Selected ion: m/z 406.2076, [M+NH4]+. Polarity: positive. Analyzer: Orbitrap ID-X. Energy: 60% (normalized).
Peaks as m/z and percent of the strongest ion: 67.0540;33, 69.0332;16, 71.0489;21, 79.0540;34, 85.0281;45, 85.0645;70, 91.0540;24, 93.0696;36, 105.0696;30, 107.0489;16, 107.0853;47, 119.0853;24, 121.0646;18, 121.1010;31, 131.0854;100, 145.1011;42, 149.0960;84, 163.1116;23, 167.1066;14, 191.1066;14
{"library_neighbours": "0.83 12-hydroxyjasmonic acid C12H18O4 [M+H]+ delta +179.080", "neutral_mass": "388.1733", "formula": "C18H28O9", "fragments": "149.0960 C10H13O+, 131.0854 C10H11+, 107.0853 C8H11+, 85.0645 C5H9O+, 85.0281 C4H5O2+", "class": "Lipids and lipid-like molecules > Fatty Acyls > Fatty acyl glycosides", "np_class": "Fatty acids > Fatty acyl glycosides > Fatty acyl glycosides of mono- and disaccharides", "smiles": "O=C(O)CC1CCC(=O)C1CC=CCCOC1OC(CO)C(O)C(O)C1O", "reported_from": "Solanum tuberosum, Origanum vulgare, Origanum dictamnus, Breynia vitis-idaea and 2 more"}
